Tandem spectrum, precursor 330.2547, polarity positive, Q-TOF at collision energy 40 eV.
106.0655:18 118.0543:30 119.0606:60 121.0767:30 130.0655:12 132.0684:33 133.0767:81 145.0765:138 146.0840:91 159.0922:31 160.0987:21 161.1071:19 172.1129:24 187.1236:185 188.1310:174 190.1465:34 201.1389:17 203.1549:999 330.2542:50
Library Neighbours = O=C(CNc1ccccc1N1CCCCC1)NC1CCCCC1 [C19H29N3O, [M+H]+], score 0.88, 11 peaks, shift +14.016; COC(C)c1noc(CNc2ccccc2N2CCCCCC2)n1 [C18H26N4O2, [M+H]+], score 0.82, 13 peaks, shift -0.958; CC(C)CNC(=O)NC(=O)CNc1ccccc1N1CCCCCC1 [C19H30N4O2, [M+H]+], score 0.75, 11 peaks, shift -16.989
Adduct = [M+H]+
Formula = C20H31N3O
Rdbe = 7
Smiles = O=C(CNc1ccccc1N1CCCCCC1)NC1CCCCC1
